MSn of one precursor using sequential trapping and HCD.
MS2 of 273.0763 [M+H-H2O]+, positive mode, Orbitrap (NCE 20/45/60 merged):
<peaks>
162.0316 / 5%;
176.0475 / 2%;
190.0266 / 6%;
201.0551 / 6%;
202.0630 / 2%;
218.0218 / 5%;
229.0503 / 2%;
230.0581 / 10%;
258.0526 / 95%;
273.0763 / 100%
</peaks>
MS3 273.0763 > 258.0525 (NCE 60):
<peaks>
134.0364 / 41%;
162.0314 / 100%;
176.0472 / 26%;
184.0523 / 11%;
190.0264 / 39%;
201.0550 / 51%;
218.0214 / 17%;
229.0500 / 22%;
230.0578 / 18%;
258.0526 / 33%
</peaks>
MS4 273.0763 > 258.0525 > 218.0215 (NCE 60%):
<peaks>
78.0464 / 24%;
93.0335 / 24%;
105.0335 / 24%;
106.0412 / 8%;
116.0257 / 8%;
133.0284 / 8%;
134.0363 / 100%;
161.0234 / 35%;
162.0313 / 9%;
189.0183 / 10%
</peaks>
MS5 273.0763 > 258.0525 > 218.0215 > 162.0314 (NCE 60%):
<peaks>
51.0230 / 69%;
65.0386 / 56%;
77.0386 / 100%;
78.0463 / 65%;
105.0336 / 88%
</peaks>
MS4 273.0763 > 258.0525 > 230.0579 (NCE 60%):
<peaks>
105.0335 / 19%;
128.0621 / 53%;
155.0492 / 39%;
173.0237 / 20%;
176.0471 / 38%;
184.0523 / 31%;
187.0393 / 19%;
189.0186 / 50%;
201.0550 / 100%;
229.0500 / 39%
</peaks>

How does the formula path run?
C15H13O5+ -(CH3)-> C14H10O5+ -(C3H4)-> C11H6O5+ -(C2O2)-> C9H6O3+
C15H13O5+ -(CH3)-> C14H10O5+ -(CO)-> C13H10O4+
Proposed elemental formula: C15H14O6. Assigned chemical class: Naphthopyrans / Naphthopyranones. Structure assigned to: O8-Demethylfonsecin B. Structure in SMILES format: c1(O)cc(OC)c2c(O)c3c(cc2c1)OC(C)(O)CC3=O. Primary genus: Aspergillus.
